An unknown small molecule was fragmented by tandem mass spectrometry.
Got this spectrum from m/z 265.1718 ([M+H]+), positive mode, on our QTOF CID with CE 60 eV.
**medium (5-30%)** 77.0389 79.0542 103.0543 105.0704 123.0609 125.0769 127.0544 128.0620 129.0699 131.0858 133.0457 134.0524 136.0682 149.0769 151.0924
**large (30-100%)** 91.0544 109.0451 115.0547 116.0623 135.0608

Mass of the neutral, [M+H]+ basis: 265.1718 - 1.0073 = 264.1645 Da
We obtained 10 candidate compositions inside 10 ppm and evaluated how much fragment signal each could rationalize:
C15H21FN2O +2.8 ppm, 99%
C18H20N2 +7.1 ppm, 64%
C8H18F2N8 +8.6 ppm, 64%
Peak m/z 135.0608 is consistent with C9H8F+, a subformula of C15H21FN2O but not of C18H20N2.
Highest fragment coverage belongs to C15H21FN2O, which deviates by +2.8 ppm and has RDBE 6.
Main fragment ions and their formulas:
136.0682 C9H9F+, loss of C6H13N2O
135.0608 C9H8F+, loss of C6H14N2O
129.0699 C10H9+, loss of C5H13FN2O
123.0609 C8H8F+, loss of C7H14N2O
116.0623 C9H8+, loss of C6H14FN2O
115.0547 C9H7+, loss of C6H15FN2O
109.0451 C7H6F+, loss of C8H16N2O; fluorobenzyl
103.0543 C8H7+, loss of C7H15FN2O
91.0544 C7H7+, loss of C8H15FN2O; benzyl/tropylium
Answer: C15H21FN2O, N1CCC(C(=O)NC(C)c2cc(C)c(F)c(C)c2)C1
